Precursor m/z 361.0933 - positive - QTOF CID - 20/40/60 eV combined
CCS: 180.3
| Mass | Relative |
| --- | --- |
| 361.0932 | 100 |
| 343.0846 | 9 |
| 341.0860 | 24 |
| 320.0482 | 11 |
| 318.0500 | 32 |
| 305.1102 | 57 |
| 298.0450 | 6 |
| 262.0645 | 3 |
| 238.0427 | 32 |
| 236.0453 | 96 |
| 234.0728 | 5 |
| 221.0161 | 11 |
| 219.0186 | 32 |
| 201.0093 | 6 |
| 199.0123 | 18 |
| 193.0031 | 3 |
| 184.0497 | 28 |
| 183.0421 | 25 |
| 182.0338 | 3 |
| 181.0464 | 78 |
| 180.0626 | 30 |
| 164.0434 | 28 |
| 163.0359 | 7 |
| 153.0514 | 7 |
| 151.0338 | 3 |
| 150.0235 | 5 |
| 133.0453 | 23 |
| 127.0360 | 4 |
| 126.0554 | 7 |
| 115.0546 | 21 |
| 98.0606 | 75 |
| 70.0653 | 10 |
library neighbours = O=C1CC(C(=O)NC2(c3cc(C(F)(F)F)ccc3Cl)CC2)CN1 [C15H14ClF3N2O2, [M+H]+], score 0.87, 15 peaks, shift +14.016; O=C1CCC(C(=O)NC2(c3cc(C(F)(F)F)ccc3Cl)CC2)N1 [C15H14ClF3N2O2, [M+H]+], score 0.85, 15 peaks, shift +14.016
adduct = [M+H]+
formula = C16H16ClF3N2O2
diagnostic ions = 70.0653 = pyrrolinium (proline/pyrrolidine immonium)
name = N-{1-[2-chloro-5-(trifluoromethyl)phenyl]cyclopropyl}-1-methyl-5-oxopyrrolidine-3-carboxamide
smiles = C1(NC(=O)C2CC(=O)N(C)C2)(c2cc(C(F)(F)F)ccc2Cl)CC1
